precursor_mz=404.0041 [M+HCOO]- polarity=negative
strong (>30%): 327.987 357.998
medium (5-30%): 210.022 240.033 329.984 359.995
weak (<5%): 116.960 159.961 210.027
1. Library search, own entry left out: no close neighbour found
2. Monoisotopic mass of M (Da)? 359.0053
3. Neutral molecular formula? C14H14ClNO4S2
4. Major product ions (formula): 357.998 C14H13ClNO4S2-, 327.987 C13H11ClNO3S2-, 240.033 C10H10NO4S-, 210.022 C9H8NO3S-
5. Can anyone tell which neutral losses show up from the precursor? CH2O2 (formic acid from the adduct) to 357.998
6. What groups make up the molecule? amide; sulfone; alcohol; benzene ring; thiophene; aryl chloride
7. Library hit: 5-chloro-N-{[4-(2-hydroxyethanesulfonyl)phenyl]methyl}thiophene-2-carboxamide
8. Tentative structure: O=C(NCc1ccc(S(=O)(=O)CCO)cc1)c1ccc(Cl)s1
9. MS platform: Bruker timsTOF Pro 2
10. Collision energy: 20 eV
11. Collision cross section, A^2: 186.6
